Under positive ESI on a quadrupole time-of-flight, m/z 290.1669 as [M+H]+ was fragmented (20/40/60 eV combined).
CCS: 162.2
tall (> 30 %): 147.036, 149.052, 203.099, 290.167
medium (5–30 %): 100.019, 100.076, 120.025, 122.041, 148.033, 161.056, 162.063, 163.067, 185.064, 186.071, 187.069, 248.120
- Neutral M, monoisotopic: 289.1590
- Write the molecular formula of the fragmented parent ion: C16H21FN3O+
- Major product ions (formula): 248.120 C13H15FN3O+; 203.099 C12H12FN2+; 187.069 C11H8FN2+; 186.071 C12H9FN+; 185.064 C12H8FN+; 149.052 C8H6FN2+; 147.036 C8H4FN2+; 120.025 C7H3FN+
- Which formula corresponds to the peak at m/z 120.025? C7H3FN+
- Neutral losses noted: C4H9NO (morpholine) to 203.099
- Anything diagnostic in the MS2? 100.076 = methylene-morpholinium
- What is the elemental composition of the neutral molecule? C16H20FN3O
- Equivalents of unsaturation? 8
- Which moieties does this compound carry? tertiary amine; aniline nitrogen; nitrile; benzene ring; morpholine; pyrrolidine; aryl fluoride
- SMILES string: CC1CN(c2ccc(F)cc2C#N)CC1N1CCOCC1
